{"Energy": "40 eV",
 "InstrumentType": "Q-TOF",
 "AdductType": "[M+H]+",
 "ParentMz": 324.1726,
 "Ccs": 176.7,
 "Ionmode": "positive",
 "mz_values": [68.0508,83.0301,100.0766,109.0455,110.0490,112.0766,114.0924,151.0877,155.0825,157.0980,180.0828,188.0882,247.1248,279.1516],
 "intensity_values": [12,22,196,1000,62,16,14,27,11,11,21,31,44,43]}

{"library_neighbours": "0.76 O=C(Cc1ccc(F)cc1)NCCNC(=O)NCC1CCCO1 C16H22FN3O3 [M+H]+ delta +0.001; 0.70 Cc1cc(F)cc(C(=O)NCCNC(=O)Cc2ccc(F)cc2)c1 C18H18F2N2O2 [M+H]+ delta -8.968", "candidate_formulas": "C9H22FN9OS (+0.4 ppm), C16H22FN3O3 (+2.5 ppm), C10H23FN7O2P (+5.7 ppm), C16H25ClF3N (+7.9 ppm), C14H30NO3PS (-9.5 ppm); 29 CHNOPSFCl formulas within 10 ppm", "formula": "C16H22FN3O3", "smiles": "COC1CC(C(N)=O)N(CC(=O)N(C)Cc2ccc(F)cc2)C1", "name": "(2S,4S)-1-({[(4-fluorophenyl)methyl](methyl)carbamoyl}methyl)-4-methoxypyrrolidine-2-carboxamide"}
